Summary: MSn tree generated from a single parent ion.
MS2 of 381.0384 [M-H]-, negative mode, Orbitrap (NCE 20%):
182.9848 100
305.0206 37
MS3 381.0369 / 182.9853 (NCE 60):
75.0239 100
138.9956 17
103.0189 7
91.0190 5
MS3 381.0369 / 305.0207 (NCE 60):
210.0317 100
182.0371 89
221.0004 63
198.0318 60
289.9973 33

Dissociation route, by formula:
C17H14ClO8-, minus C9H10O5 gives C8H4ClO3-
C17H14ClO8-, minus C2H4O3 gives C15H10ClO5-
{"formula": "C17H15ClO8", "smiles": "COC(=O)c1cc(O)cc(OC)c1Oc1cc(C)c(Cl)c(O)c1C(=O)O", "name": "Isodihydromaldoxin", "reported_from": "Aspergillus flavipes"}
